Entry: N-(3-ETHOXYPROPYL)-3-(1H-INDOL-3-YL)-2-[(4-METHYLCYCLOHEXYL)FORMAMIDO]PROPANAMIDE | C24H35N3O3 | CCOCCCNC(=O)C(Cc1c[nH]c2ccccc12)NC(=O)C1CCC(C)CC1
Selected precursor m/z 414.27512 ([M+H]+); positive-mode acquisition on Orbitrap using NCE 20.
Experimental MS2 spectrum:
(58.06498,53) = C3H8N+
(104.10677,1000) = C5H14NO+
(159.09156,63) = C10H11N2+
(188.07054,31)
(283.18045,246) = C18H23N2O+
(311.17539,211) = C19H23N2O2+
